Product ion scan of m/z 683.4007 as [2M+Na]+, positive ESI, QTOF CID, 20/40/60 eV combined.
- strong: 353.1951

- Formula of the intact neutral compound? C18H26N4O2
- Ion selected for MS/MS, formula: C36H52N8NaO4+
- Which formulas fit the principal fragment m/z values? 353.1951 C18H26N4NaO2+
